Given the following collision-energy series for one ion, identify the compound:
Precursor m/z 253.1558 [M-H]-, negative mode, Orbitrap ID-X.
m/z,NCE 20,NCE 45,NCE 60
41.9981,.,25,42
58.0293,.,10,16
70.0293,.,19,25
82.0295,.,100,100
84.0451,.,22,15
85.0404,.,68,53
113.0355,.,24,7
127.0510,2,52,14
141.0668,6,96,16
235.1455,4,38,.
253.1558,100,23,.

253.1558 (C13H21N2O3-) is most intense at low collision energy but is overtaken by 82.0295 (C4H4NO-) at high collision energy.
- What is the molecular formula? C13H22N2O3
- Connectivity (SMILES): CC1CCCC(O)(CNC(=O)C2CCC(=O)N2)C1
